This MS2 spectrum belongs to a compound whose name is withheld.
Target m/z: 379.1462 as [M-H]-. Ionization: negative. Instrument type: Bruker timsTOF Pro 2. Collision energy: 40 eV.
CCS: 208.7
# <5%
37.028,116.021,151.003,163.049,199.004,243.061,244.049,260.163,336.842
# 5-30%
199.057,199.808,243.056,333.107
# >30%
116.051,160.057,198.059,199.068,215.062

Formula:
C22H21FN2O3
Resolved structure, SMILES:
CCOC(=O)C(Cc1ccccc1)NC(=O)c1cc(C)nc2cc(F)ccc12
